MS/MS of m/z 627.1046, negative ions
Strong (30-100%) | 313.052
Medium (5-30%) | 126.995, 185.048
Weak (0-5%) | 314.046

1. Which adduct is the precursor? [2M-H]-
2. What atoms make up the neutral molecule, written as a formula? C15H11ClN4O2
3. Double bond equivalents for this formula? 12
4. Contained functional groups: amide, phenol, benzene ring, aryl chloride
5. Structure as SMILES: O=C(Nc1cccc(-c2nnc[nH]2)c1)c1ccc(O)c(Cl)c1
6. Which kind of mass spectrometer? Bruker timsTOF Pro 2
7. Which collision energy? stepped 20/40/60 eV
8. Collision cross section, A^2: 229.8
